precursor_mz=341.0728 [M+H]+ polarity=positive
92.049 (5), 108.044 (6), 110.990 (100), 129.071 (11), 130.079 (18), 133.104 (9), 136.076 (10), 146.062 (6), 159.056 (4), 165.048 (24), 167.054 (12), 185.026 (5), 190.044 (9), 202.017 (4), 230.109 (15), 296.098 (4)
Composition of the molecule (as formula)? C15H17ClN2O3S. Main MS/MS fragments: 130.079 C10H10+, 129.071 C10H9+. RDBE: 8. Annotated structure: Cc1conc1CS(=O)(=O)N1CCCC1c1ccc(Cl)cc1. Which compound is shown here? 3-({[2-(4-chlorophenyl)pyrrolidin-1-yl]sulfonyl}methyl)-4-methyl-1,2-oxazole. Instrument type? Bruker timsTOF Pro 2. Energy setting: 40 eV. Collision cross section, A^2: 179.0.
